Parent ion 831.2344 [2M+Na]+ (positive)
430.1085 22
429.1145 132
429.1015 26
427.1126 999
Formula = C20H24N2O3S2
Instrument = Bruker timsTOF Pro 2
Collision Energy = 60 eV
Ccs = 272.9
